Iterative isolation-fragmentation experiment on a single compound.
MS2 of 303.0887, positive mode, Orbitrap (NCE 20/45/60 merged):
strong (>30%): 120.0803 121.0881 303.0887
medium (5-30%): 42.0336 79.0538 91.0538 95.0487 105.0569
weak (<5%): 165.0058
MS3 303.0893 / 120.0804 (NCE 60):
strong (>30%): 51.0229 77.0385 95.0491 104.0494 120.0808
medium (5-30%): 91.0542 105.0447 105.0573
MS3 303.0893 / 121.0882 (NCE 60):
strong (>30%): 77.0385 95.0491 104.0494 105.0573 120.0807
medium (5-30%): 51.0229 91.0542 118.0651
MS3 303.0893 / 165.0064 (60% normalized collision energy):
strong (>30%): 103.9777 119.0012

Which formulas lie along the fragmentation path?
C12H14F3N4S+, minus C4H4F3N3S gives C8H10N+
1. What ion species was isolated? [M+H]+
2. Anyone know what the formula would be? C12H13F3N4S
3. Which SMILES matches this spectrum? CN(C)c1cccc(-n2c(C(F)(F)F)nn(C)c2=S)c1
